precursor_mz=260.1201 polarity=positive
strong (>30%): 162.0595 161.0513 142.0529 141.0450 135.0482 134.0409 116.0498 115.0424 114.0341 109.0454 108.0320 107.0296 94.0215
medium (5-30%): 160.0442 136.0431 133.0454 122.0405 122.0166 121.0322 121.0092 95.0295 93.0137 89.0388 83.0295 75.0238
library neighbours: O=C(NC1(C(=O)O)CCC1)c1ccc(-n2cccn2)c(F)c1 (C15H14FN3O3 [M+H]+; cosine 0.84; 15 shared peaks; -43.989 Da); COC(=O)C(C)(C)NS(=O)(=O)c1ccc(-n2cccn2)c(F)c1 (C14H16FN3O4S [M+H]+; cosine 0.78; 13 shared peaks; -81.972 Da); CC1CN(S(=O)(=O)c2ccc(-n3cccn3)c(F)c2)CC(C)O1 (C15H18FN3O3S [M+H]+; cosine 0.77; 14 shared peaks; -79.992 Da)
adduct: [M+H]+
neutral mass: 259.1121
formula: C14H14FN3O
diagnostic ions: 109.0454 = fluorobenzyl
smiles: C(=O)(NCC1CC1)c1ccc(-n2cccn2)c(F)c1
instrument: Bruker timsTOF Pro 2
collision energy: 60 eV
ccs: 166.1
